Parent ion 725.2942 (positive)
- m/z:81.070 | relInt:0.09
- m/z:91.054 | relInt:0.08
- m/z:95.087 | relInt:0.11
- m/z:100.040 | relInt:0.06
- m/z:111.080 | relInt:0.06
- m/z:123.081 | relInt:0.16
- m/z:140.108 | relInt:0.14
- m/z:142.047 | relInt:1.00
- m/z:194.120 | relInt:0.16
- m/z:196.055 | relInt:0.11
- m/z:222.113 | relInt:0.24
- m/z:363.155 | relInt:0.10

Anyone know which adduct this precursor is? [2M+H]+
Provide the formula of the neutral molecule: C19H20F2N2O3
What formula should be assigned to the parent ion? C38H41F4N4O6+
Inferred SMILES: C#CC(NC(=O)C1CC(=O)N(c2ccc(F)c(F)c2)C1)C1CCOCC1
Instrument: Bruker timsTOF Pro 2
CE: 60 eV
CCS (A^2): 262.9
